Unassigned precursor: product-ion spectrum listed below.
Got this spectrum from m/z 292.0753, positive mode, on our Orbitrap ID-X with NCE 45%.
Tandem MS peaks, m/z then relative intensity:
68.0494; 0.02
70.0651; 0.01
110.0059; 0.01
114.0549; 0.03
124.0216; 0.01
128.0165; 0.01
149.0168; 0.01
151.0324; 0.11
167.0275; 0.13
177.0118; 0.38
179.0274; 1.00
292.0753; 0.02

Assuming [M+H]+, subtracting the adduct gives 292.0753 - 1.0073 = 291.0680 Da for the neutral.
Entry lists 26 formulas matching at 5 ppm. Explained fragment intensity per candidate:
C13H13N3O3S +0.9 ppm, 100%
C6H19ClN5O2PS -1.8 ppm, 98%
C12H15ClFNO4 +2.3 ppm, 91%
Since C13H13N3O3S explains more fragment intensity than any rival, it was chosen (+0.9 ppm, RDBE 9).
Given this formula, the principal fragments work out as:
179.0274 C8H7N2OS+, loss of C5H7NO2
177.0118 C8H5N2OS+, loss of C5H9NO2
151.0324 C7H7N2S+, loss of C6H7NO3
114.0549 C5H8NO2+, loss of C8H6N2OS
Structural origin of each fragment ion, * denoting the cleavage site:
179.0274 *C(=O)c1cnc2snc(C)c2c1
177.0118 *C(=O)c1cnc2snc(C)c2c1
151.0324 *c1cnc2snc(C)c2c1
114.0549 *N1CCC(C(=O)O)C1
Annotation: Cc1nsc2ncc(C(=O)N3CCC(C(=O)O)C3)cc12, C13H13N3O3S
